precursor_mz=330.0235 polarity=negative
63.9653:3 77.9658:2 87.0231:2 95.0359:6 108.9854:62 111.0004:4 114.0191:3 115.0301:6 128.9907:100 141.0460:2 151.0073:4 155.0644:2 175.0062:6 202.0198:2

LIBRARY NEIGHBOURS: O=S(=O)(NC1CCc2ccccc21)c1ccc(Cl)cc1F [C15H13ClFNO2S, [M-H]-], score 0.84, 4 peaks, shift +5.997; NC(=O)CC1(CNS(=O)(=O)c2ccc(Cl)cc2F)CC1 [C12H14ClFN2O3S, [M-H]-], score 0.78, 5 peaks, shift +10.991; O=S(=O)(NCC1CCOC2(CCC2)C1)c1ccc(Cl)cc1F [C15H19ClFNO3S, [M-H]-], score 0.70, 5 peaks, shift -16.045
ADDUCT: [M-H]-
CANDIDATE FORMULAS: C11H11ClFN5O2S (+0.5 ppm), C8H9ClF3N5O4 (+3.8 ppm), C8H10Cl2F3N7 (-5.8 ppm); 93 CHNOPSFCl formulas within 10 ppm
FORMULA: C11H11ClFN5O2S
FRAGMENTS: 128.9907 C6H3ClF-; 111.0004 C6H4Cl-; 108.9854 C6H2Cl-; 95.0359 C3H3N4-
SMILES: O=S(=O)(c1ccc(Cl)cc1F)N1CCC(c2nn[nH]n2)C1
INSTRUMENT: Bruker timsTOF Pro 2
COLLISION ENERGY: 60 eV
CCS: 164.1
